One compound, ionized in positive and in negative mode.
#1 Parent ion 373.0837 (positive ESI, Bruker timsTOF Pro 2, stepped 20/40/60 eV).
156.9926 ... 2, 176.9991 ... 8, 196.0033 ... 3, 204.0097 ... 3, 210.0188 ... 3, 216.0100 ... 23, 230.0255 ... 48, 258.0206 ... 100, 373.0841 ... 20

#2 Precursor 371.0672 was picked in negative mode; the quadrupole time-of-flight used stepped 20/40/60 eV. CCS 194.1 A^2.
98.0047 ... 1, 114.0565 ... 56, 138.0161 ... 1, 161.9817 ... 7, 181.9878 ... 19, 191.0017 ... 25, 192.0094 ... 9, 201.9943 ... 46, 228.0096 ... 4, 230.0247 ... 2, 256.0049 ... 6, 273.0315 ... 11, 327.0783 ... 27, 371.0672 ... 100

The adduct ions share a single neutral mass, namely 372.0764 from 373.0837 as [M+H]+, 372.0745 from 371.0672 as [M-H]-.
1. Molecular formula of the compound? C16H15F3N2O3S
2. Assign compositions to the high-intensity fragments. from the [M+H]+ precursor, 258.0206 C11H7F3NOS+
3. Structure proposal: O=C(O)C1CCN(C(=O)CCc2nc3cc(C(F)(F)F)ccc3s2)C1
